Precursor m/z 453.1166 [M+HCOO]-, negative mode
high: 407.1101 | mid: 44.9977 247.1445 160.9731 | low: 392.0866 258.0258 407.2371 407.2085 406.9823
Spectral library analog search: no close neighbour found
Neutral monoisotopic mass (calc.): 408.1177
Which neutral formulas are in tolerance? C12H21F4N4O5P (-0.4 ppm), C19H16N6O5 (+0.4 ppm), C13H23F3N2O7S (+1.4 ppm), C19H24N2O4S2 (+1.6 ppm), C18H29ClO4S2 (-2.9 ppm); 95 CHNOPSFCl formulas within 5 ppm
What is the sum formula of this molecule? C19H24N2O4S2
From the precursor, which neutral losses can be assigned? CH2O2 (formic acid from the adduct) to 407.1101
Annotation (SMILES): COc1ccc(NC(=O)C2CCCN(S(=O)(=O)c3ccc(C)s3)C2)cc1C
MS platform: Orbitrap ID-X
Collision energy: 20% (normalized)
